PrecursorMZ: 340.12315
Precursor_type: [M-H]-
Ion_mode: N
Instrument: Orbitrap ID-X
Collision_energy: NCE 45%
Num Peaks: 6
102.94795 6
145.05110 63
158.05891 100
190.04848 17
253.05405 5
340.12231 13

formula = C17H19N5OS
smiles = c1cnc2ncnc(NCC(c3ccsc3)N3CCOCC3)c2c1
